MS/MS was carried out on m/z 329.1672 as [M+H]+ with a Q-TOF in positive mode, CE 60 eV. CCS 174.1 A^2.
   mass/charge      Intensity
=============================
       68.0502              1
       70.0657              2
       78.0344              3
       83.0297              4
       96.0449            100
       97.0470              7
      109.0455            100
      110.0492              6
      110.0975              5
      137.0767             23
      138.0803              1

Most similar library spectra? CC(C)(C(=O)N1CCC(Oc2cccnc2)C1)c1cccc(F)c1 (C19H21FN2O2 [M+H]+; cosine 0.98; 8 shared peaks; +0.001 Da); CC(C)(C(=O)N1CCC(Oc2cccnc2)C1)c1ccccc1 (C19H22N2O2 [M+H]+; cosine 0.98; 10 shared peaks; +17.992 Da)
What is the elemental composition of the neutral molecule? C19H21FN2O2
Key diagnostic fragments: 109.0455 = fluorobenzyl
Give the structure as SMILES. CC(C)(C(=O)N1CCC(Oc2cccnc2)C1)c1ccc(F)cc1
What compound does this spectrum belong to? 2-(4-fluorophenyl)-2-methyl-1-[3-(pyridin-3-yloxy)pyrrolidin-1-yl]propan-1-one
